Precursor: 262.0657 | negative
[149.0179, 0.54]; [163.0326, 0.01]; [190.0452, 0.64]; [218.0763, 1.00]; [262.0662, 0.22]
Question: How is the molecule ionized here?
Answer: [M-H]-
Question: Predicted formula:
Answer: C12H13N3O2S
Question: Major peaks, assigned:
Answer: 218.0763 C11H12N3S-; 190.0452 C9H8N3S-; 149.0179 C7H5N2S-
Question: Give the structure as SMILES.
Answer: n1cnc(N2CCCC2C(=O)O)c2cc(C)sc12
Question: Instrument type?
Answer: Bruker timsTOF Pro 2
Question: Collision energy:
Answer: 20 eV
Question: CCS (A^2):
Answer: 161.1
